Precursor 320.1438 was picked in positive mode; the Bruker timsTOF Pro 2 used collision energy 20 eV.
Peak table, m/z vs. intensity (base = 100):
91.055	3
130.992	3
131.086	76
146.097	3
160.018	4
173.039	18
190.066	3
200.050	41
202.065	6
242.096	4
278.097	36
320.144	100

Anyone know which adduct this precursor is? [M+H]+. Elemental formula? C16H21N3O2S. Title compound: 4-[(2-phenylpyrrolidin-1-yl)sulfonyl]-1-(propan-2-yl)-1H-pyrazole. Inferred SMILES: C(C)(C)n1cc(S(=O)(=O)N2CCCC2c2ccccc2)cn1.
